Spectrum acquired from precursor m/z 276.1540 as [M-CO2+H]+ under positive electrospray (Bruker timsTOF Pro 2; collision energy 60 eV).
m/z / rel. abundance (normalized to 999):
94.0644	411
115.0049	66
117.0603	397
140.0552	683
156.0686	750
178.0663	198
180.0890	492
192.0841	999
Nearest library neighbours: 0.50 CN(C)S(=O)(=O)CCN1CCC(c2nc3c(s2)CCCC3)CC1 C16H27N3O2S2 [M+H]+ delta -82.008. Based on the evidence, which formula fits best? C16H21N3O2S. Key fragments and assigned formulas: 192.0841 C11H14NS+; 94.0644 C6H8N+. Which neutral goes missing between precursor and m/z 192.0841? C4H8N2. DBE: 8. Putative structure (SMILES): c1(C(=O)N2CCCCC2c2nc(C(C)(C)C)cs2)ccon1.
